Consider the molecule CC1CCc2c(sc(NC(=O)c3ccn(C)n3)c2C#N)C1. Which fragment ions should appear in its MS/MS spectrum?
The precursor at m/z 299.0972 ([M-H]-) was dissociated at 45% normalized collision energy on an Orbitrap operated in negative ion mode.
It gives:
above 30% of base peak | 81.0452 [C4H5N2-]; 190.0563 [C10H10N2S-]; 257.0495 [C12H9N4OS-]; 299.0965 [C15H15N4OS-]
5-30% | 54.0344; 109.0400 [C5H5N2O-]; 174.9967 [C8H3N2OS-]
